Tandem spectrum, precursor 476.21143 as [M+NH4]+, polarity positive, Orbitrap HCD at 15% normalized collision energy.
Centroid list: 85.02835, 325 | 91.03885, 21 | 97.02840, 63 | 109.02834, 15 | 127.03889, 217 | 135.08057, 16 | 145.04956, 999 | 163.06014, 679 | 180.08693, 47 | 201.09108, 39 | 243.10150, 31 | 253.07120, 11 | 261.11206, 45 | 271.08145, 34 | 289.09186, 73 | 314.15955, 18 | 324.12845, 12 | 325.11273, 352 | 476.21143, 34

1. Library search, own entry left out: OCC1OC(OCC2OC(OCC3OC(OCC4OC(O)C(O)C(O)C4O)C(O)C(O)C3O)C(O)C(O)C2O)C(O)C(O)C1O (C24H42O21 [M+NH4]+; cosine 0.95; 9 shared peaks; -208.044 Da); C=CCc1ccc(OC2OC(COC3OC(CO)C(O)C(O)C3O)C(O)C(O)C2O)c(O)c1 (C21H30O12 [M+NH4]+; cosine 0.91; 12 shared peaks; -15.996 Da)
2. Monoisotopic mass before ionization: 458.1788
3. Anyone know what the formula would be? C21H30O11
4. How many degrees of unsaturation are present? 7
5. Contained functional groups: alcohol; glycoside; benzene ring
6. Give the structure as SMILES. O1C(CO)C(O)C(O)C(O)C1OCC1OC(Oc2ccc(CC=C)cc2)C(O)C(O)C1O
